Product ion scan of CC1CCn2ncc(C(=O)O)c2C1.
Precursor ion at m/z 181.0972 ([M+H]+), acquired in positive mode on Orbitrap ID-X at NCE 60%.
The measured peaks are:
41.0384 9
42.0337 26
54.0336 13
68.0128 8
68.0492 12
69.0444 85
80.0491 49
81.0444 100
91.0539 16
93.0570 10
95.0601 30
97.0394 15
99.0550 26
107.0601 20
108.0805 16
121.0394 82
125.0344 36
135.0552 12
135.0916 17
181.0973 10
